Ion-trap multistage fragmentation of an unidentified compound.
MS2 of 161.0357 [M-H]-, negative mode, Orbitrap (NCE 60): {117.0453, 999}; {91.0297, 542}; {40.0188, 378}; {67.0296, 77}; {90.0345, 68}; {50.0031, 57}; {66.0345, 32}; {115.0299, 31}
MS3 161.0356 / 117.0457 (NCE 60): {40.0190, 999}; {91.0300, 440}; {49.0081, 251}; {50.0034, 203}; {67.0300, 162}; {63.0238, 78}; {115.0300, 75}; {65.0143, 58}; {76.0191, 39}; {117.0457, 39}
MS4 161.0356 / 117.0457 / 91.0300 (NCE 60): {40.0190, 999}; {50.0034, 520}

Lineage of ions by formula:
C8H5N2O2-, minus CO2 gives C7H5N2-, minus C2H2 gives C5H3N2-
1. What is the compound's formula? C8H6N2O2
2. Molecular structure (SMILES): c1(C(=O)O)ccc2nccn2c1
